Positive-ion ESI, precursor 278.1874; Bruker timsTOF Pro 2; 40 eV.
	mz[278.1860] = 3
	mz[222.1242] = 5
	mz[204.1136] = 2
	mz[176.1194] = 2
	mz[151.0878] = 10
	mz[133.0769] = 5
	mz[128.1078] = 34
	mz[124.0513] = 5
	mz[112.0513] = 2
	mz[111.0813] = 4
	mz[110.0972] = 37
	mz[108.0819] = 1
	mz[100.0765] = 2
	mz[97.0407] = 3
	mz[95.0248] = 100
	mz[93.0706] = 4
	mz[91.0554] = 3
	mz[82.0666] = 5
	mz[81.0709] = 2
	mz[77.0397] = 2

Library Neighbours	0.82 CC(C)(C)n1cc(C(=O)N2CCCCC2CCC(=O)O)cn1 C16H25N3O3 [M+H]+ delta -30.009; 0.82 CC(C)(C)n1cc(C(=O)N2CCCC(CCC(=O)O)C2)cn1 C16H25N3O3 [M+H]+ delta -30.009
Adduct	[M+H]+
Candidate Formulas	C12H24FN3O3 (-0.2 ppm), C14H28ClNO2 (-2.6 ppm), C15H23N3O2 (+4.0 ppm), C10H24ClN7 (+7.0 ppm), C8H20FN9O (+9.5 ppm); 9 CHNOPSFCl formulas within 10 ppm
Formula	C15H23N3O2
Precursor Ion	C15H24N3O2+
Rdbe	6
Smiles	CC(C)Cn1nccc1C(=O)N1CCCC12CCOC2
